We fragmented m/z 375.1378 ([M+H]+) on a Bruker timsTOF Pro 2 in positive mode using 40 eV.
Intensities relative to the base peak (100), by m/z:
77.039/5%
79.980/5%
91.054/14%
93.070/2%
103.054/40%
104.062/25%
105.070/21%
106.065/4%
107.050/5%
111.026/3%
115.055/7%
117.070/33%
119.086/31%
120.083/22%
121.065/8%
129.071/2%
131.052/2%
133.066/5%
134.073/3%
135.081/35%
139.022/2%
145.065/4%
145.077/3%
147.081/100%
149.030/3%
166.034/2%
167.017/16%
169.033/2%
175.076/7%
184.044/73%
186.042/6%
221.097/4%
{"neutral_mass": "374.1300", "formula": "C19H22N2O4S", "rdbe": "10", "smiles": "CC(NC(=O)COc1ccc2c(c1)CCC2)c1cccc(S(N)(=O)=O)c1"}
